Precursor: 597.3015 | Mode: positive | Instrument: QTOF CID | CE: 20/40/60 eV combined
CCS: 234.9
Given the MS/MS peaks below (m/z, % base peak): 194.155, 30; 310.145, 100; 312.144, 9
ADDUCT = [2M+Na]+
FORMULA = C14H25NO3S
PRECURSOR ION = C28H50N2NaO6S2+
FRAGMENTS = 310.145 C14H25NNaO3S+, 194.155 C12H20NO+
SMILES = CCS(=O)(=O)CC(C)N(C)C(=O)C1CC2CCC1C2
